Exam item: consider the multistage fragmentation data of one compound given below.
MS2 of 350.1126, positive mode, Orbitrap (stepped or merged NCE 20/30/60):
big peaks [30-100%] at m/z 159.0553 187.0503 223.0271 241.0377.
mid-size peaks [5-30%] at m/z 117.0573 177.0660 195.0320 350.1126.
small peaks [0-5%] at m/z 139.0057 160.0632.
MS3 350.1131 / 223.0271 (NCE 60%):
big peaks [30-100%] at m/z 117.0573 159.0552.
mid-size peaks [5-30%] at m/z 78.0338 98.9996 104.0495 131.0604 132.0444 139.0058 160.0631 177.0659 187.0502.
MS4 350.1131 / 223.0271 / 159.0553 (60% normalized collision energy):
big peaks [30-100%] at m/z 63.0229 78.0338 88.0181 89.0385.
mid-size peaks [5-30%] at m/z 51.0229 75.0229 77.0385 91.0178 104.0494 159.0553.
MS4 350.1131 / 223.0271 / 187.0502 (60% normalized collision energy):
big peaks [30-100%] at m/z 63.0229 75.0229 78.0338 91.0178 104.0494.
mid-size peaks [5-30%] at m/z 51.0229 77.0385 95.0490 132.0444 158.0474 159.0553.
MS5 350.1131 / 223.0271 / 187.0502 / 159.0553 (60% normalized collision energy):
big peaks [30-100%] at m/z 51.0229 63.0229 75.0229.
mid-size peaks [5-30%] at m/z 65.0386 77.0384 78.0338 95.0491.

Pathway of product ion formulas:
C14H17ClN7O2+, minus C4H9N5 gives C10H8ClN2O2+, minus CHClO gives C9H7N2O+
C14H17ClN7O2+, minus C4H9N5 gives C10H8ClN2O2+, minus ClH gives C10H7N2O2+, minus CO gives C9H7N2O+
adduct: [M+H]+
formula: C14H16ClN7O2
smiles: CN(C)c1n[nH]c(NC(=O)c2ccc(Cl)c(N3CCNC3=O)c2)n1
